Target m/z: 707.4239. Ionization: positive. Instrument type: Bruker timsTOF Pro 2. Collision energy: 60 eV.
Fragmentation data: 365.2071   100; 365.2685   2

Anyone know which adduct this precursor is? [2M+Na]+
Calculate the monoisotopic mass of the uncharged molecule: 342.2168
Q: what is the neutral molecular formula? C18H26N6O
Determine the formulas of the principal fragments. 365.2071 C18H26N6NaO+
